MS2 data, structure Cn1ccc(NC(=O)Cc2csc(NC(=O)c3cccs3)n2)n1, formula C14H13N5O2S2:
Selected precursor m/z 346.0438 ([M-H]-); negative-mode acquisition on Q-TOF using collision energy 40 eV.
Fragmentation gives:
>30%: 150.997 [C6H3N2OS-]
5-30%: 82.997 [C4H3S-], 142.963, 223.001 [C9H7N2OS2-]
<5%: 195.989
CCS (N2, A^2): 184.8
